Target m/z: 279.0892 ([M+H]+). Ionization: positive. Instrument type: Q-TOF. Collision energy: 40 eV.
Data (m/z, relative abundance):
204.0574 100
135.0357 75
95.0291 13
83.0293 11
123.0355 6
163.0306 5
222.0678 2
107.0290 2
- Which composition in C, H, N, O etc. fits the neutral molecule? C12H11FN4O3
- Main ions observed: 204.0574 C10H7FN3O+; 95.0291 C6H4F+
- Which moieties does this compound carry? carboxylic acid; amide; benzene ring; aryl fluoride
- Which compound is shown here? 2-{[1-(4-fluorophenyl)-5-methyl-1H-1,2,4-triazol-3-yl]formamido}acetic acid
- Assigned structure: Cc1nc(C(=O)NCC(=O)O)nn1-c1ccc(F)cc1
